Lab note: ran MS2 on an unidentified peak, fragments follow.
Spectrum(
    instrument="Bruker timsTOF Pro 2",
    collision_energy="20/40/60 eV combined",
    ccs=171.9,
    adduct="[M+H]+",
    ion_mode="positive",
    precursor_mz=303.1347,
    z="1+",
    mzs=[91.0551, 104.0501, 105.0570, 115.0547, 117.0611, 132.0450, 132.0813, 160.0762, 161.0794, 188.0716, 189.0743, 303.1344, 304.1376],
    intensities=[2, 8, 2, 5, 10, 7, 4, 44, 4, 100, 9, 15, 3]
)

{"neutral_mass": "302.1267", "fragments": "188.0716 C11H10NO2+; 160.0762 C10H10NO+; 104.0501 C7H6N+", "formula": "C16H18N2O4", "smiles": "O=C(O)C1CCN(C(=O)c2cccc(N3CCCC3=O)c2)C1"}
